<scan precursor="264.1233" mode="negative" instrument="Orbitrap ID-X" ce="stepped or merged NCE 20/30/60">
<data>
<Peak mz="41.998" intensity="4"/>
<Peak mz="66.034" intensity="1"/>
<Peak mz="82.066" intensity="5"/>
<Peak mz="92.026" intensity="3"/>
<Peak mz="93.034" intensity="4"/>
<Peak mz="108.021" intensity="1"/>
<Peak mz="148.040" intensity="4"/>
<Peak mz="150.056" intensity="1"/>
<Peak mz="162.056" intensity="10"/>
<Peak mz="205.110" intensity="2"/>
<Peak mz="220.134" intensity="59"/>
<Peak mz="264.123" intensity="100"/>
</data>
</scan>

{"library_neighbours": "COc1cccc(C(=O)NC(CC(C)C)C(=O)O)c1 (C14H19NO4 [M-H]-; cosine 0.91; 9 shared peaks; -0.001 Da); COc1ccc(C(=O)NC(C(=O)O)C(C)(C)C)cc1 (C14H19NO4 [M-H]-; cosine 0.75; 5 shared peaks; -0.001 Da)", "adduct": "[M-H]-", "candidate_formulas": "C9H20ClN5O2 (+0.1 ppm), C8H20N5O3P (+0.8 ppm), C15H20FNS (+2.0 ppm), C7H16FN7O3 (+2.7 ppm), C14H19NO4 (-3.1 ppm); 6 CHNOPSFCl formulas within 5 ppm", "formula": "C14H19NO4", "precursor_ion": "C14H18NO4-", "neutral_losses": "CO2 (carbon dioxide) to 220.134", "smiles": "c1(OC)ccc(C(=O)NC(CC(C)C)C(=O)O)cc1"}
